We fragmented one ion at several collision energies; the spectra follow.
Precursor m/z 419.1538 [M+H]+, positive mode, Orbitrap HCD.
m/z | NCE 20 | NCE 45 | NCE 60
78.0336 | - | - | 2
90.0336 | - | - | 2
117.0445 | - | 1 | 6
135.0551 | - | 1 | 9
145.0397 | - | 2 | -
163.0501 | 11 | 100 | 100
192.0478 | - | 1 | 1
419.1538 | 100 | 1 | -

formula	C23H22N4O2S
smiles	COc1ccccc1-c1csc(C2CCN(C(=O)c3cn4ccccc4n3)CC2)n1
